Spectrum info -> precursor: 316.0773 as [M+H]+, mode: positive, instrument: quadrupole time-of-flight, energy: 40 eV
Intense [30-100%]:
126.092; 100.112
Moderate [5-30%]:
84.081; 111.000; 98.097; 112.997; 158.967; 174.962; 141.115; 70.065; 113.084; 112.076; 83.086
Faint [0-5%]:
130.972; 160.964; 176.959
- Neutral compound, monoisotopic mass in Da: 315.0696
- Parent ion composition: C14H19ClNO3S+
- Propose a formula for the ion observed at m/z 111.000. C6H4Cl+
- Which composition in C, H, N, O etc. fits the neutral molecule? C14H18ClNO3S
- Degree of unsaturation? 6
- Predicted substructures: amide, benzene ring, piperidine, aryl chloride
- SMILES: C1CCC(C)CN1C(=O)CS(=O)(=O)c1cccc(Cl)c1
